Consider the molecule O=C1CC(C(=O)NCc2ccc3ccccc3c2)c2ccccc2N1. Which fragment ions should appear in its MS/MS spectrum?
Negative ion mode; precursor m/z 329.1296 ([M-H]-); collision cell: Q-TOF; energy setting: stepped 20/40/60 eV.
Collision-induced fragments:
over 30%: 144.046; 146.061; 329.131. 5 to 30%: 128.053. up to 5%: 116.052.
CCS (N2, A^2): 191.5
